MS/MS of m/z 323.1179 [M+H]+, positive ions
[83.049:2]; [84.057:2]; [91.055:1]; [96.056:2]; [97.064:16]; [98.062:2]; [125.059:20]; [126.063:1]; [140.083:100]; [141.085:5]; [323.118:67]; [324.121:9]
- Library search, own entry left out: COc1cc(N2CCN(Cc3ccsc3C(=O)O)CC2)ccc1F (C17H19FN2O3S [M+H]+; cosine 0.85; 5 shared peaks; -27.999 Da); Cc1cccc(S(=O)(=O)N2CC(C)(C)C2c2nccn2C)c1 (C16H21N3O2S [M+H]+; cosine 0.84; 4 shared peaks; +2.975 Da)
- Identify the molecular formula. C14H18N4O3S
- Formula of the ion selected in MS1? C14H19N4O3S+
- Name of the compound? 5-[3-methoxy-1-(3-methylbenzenesulfonyl)azetidin-3-yl]-1-methyl-1H-1,2,3-triazole
- Enter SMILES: COC1(c2cnnn2C)CN(S(=O)(=O)c2cccc(C)c2)C1
- Instrument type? Bruker timsTOF Pro 2
- Collision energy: 20/40/60 eV combined
- Collision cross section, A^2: 175.6
